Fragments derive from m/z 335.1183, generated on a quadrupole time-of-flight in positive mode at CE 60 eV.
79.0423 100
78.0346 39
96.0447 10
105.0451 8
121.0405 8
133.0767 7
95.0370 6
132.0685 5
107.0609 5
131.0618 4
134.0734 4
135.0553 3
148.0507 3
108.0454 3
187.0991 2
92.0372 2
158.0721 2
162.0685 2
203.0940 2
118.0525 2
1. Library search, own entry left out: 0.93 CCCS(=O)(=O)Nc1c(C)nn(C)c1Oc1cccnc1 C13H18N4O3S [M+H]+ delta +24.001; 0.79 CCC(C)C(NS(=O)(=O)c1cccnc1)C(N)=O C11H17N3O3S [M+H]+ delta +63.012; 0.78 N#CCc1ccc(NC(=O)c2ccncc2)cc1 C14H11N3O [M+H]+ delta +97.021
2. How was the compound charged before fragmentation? [M+H]+
3. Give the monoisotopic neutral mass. 334.1100
4. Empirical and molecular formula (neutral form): C15H18N4O3S
5. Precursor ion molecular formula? C15H19N4O3S+
6. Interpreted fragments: 96.0447 C5H6NO+; 79.0423 C5H5N+; 78.0346 C5H4N+
7. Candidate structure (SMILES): C#CCCCS(=O)(=O)Nc1c(C)nn(C)c1Oc1cccnc1
